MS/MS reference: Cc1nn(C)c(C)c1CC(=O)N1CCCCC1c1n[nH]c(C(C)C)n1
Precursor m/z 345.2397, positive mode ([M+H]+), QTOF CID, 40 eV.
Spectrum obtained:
#M/Z	Relative	Annotation
84.0815	22	C5H10N+
112.0878	41	C5H10N3+
123.0925	100	C7H11N2+
151.0875	7	C8H11N2O+
178.1349	9	C10H16N3+
195.1614	13	C10H19N4+
